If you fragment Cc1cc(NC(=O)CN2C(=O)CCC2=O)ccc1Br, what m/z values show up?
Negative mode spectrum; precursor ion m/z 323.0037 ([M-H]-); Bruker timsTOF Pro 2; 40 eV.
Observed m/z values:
1) 78.918(113) "Br-"
2) 98.024(999) "C4H4NO2-"
3) 112.040(90) "C5H6NO2-"
4) 183.976(90) "C7H7BrN-"
CCS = 167.8
